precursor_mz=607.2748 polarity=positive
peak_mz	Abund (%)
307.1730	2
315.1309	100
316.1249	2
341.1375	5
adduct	[2M+Na]+
formula	C15H20N2O4
fragments	315.1309 C15H20N2NaO4+
instrument	Bruker timsTOF Pro 2
collision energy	40 eV
ccs	251.9
